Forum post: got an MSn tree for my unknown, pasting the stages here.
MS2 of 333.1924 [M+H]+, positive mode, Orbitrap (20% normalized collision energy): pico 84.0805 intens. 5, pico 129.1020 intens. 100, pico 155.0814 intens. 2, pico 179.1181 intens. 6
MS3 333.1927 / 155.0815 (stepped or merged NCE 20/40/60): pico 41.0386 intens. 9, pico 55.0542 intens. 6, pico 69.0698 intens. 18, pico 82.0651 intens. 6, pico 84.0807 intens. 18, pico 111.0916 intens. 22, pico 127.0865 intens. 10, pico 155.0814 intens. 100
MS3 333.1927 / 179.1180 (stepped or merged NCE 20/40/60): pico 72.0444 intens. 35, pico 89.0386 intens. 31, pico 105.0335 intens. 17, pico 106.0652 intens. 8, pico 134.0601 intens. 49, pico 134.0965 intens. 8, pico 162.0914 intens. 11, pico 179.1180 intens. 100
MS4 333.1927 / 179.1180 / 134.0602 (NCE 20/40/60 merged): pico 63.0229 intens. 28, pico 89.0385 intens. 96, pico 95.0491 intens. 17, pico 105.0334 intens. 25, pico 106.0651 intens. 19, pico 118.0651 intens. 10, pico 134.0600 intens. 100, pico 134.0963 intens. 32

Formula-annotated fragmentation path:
C17H25N4O3+, minus C10H14N2O gives C7H11N2O2+
C17H25N4O3+, minus C7H10N2O2 gives C10H15N2O+, minus C2H7N gives C8H8NO+
Empirical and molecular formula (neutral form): C17H24N4O3. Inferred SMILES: CN(C)C(=O)c1ccc(CNC(=O)NC2CCCCNC2=O)cc1.
